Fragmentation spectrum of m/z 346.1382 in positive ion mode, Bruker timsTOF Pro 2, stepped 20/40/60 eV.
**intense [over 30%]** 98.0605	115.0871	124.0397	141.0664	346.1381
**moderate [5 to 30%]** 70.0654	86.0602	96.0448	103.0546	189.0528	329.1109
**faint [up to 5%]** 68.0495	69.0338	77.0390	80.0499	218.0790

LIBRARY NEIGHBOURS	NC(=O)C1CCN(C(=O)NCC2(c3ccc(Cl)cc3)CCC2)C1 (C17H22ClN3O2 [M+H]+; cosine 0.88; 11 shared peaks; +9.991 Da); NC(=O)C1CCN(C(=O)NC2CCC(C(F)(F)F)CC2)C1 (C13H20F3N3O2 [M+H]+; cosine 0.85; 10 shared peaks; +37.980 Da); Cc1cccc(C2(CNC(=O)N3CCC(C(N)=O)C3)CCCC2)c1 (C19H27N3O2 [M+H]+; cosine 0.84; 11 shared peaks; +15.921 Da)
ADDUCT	[M+H]+
NEUTRAL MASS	345.1300
CANDIDATE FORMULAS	C11H24ClN3O7 (+1.9 ppm), C15H18F3N3O3 (+2.6 ppm), C18H17F2N3O2 (+5.9 ppm); 67 CHNOPSFCl formulas within 10 ppm
FORMULA	C15H18F3N3O3
NAME	N1-{2-[4-(trifluoromethoxy)phenyl]ethyl}pyrrolidine-1,3-dicarboxamide
SMILES	NC(=O)C1CCN(C(=O)NCCc2ccc(OC(F)(F)F)cc2)C1
